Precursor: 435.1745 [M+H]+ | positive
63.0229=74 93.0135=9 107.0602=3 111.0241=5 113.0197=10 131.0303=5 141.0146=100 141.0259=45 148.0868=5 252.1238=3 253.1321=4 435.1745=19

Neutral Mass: 434.1667
Formula: C23H20F2N6O
Smiles: Cc1nn(-c2ccc(Nc3ccc(NC(=O)c4c(F)cccc4F)cc3)nn2)c(C)c1C
Instrument: Orbitrap ID-X, MSn scans merged into one pseudo-MS2
Collision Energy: stepped or merged NCE 20/40/60
